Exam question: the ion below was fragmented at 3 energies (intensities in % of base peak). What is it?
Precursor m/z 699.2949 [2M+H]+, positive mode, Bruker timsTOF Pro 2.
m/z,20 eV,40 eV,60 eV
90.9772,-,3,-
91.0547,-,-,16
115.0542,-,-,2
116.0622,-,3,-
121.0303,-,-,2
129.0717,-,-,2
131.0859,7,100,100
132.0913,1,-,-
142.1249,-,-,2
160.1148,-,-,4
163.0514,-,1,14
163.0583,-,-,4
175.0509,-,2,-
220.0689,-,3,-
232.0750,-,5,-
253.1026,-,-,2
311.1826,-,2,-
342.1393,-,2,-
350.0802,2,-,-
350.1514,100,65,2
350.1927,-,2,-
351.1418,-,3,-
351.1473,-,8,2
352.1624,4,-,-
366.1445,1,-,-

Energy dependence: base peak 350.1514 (C20H20N3O3+) at low CE -> 131.0859 (C10H11+) at high CE.
{"fragments": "350.1514 C20H20N3O3+, 163.0514 C8H7N2O2+, 131.0859 C10H11+, 91.0547 C7H7+", "formula": "C20H19N3O3", "smiles": "O=C(COc1ccc(-c2nnco2)cc1)NC(c1ccccc1)C1CC1"}
